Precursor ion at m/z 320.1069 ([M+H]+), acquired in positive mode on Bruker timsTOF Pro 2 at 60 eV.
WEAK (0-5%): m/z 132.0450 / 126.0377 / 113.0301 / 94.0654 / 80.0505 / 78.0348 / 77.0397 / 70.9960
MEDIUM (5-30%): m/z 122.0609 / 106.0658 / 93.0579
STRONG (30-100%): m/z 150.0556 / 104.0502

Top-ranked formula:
C15H17N3O3S
Q: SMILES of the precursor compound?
CCc1nc(C)c(C(=O)NC(Cc2ccncc2)C(=O)O)s1
